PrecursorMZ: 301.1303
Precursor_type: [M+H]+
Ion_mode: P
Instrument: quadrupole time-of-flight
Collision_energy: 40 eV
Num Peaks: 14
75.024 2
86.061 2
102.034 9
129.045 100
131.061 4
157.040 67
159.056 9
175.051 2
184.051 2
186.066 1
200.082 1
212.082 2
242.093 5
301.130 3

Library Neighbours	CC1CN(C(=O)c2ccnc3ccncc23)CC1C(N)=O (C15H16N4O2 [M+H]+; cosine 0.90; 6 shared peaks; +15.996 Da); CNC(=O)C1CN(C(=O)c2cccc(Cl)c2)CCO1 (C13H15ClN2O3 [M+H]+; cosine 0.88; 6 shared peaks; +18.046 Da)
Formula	C15H16N4O3
Fragments	159.056 C9H7N2O+; 157.040 C9H5N2O+; 129.045 C8H5N2+
Groups	amide, pyridine, morpholine
Smiles	CNC(=O)C1CN(C(=O)c2ccnc3ccncc23)CCO1
